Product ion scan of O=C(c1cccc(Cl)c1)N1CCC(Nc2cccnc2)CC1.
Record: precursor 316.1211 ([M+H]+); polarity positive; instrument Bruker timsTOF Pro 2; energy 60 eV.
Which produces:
Tall: 111.000 138.995
Medium: 75.023
Short: 74.016 95.061
Ion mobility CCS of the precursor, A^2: 176.6
